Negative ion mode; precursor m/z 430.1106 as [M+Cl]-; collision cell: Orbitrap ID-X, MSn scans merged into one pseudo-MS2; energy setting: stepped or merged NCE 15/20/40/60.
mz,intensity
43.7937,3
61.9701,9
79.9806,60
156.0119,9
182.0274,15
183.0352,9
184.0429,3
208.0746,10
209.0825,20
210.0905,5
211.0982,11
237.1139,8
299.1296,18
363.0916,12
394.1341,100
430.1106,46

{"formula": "C20H21N5O2S", "smiles": "CC(Nc1nc(-c2cccnc2)nc2c1CCC2)c1cccc(S(N)(=O)=O)c1"}
